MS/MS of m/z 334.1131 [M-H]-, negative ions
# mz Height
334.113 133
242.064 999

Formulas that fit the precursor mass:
C18H17N5S (-0.3 ppm), C17H19ClFN3O (+0.9 ppm), C13H20F2N3O3P (-2.0 ppm), C11H23F2NO6S (-3.1 ppm), C15H23F2NOS2 (+4.4 ppm); 28 CHNOPSFCl formulas within 5 ppm
Which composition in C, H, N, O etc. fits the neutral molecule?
C18H17N5S
Deduce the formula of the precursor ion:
C18H16N5S-
Exercise: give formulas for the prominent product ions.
242.064 C12H10N4S-
Structure, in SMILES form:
CCn1c(SCc2cccnc2)nnc1-c1c[nH]c2ccccc12
MS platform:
Orbitrap ID-X
Collision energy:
NCE 15
